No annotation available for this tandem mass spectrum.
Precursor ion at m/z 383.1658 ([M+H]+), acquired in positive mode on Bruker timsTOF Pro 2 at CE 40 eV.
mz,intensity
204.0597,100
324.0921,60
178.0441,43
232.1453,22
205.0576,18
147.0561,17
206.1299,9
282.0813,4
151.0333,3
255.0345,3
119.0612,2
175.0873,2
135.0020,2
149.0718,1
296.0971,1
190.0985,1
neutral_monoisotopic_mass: 382.1576
Molecular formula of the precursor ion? C19H23N6OS+
Main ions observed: 324.0921 C16H14N5OS+, 232.1453 C13H18N3O+, 204.0597 C10H10N3S+, 178.0441 C8H8N3S+, 147.0561 C8H7N2O+
Ion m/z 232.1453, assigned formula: C13H18N3O+
m/z 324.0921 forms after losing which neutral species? C3H9N
Suggest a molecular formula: C19H22N6OS
What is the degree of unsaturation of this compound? 12
Functional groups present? amide; aniline nitrogen; pyridine; piperazine; thiophene; pyrimidine
Report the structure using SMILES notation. c1cc(C(=O)NCCC)cnc1N1CCN(c2ncnc3sccc23)CC1
